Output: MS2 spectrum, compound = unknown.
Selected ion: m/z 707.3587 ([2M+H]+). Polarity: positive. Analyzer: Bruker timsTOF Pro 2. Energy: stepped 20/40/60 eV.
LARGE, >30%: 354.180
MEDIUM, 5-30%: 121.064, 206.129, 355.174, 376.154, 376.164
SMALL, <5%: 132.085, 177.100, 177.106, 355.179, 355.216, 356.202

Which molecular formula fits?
C20H23N3O3
Structure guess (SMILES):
COc1ccccc1CC(=O)NCC1CC(=O)N(C)C1c1ccncc1
What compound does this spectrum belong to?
2-(2-methoxyphenyl)-N-{[(2R,3S)-1-methyl-5-oxo-2-(pyridin-4-yl)pyrrolidin-3-yl]methyl}acetamide
